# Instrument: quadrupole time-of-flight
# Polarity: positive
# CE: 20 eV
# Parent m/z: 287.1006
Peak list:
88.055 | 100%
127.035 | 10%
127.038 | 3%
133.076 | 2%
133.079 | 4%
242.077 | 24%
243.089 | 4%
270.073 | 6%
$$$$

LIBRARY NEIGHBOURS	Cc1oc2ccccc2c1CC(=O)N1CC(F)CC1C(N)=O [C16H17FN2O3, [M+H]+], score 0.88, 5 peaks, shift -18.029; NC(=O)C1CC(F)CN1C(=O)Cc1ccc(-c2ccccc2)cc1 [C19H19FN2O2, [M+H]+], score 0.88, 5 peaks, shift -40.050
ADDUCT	[M+H]+
NEUTRAL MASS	286.0929
FORMULA	C13H13F3N2O2
PRECURSOR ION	C13H14F3N2O2+
FRAGMENTS	270.073 C13H11F3NO2+; 242.077 C12H11F3NO+; 133.079 C5H10FN2O+; 127.035 C7H5F2+; 88.055 C4H7FN+
NEUTRAL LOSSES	H3N (ammonia) to 270.073, CH3NO (formamide (or NH3 + CO)) to 242.077
GROUPS	amide; benzene ring; pyrrolidine; aryl fluoride
SMILES	NC(=O)C1CC(F)CN1C(=O)Cc1ccc(F)cc1F
NAME	(2S,4R)-1-[2-(2,4-difluorophenyl)acetyl]-4-fluoropyrrolidine-2-carboxamide
